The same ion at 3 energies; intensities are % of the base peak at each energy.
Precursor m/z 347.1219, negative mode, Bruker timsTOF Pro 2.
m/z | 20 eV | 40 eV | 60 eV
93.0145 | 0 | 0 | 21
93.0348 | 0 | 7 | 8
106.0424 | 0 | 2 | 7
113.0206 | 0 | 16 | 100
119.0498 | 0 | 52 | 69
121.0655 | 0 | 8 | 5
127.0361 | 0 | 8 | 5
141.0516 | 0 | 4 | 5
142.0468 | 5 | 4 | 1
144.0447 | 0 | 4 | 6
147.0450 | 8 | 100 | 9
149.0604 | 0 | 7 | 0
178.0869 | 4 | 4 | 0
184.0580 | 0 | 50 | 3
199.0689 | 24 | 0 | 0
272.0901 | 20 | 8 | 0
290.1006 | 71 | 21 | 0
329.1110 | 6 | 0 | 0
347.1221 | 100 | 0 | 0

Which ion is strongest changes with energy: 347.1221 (C18H17F2N2O3-) at the low end, 113.0206 (C6H3F2-) at the high end.
- Ion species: [M-H]-
- Fragmentation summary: 290.1006 C16H14F2NO2-, 272.0901 C16H12F2NO-, 199.0689 C9H9F2N2O-, 184.0580 C9H8F2NO-, 147.0450 C9H7O2-, 119.0498 C8H7O-, 113.0206 C6H3F2-, 93.0145 C6H2F-
- Molecular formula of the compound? C18H18F2N2O3
- Proposed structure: CNC(=O)C(NC(=O)CCc1ccccc1O)c1ccc(F)c(F)c1
- Which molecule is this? N-[(3,4-difluorophenyl)(methylcarbamoyl)methyl]-3-(2-hydroxyphenyl)propanamide
